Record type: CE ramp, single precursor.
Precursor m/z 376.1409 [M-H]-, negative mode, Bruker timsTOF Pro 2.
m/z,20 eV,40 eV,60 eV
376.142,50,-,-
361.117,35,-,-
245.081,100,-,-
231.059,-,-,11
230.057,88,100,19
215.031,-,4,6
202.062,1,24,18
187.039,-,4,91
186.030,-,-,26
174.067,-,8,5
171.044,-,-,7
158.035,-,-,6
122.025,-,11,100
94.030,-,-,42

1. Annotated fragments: 361.117 C19H15N5O3-, 230.057 C11H8N3O3-, 202.062 C10H8N3O2-, 94.030 C5H4NO-
2. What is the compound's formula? C20H19N5O3
3. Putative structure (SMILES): COc1ccc(NC(=O)c2cnn(C)c2)cc1OCc1cn2ccccc2n1
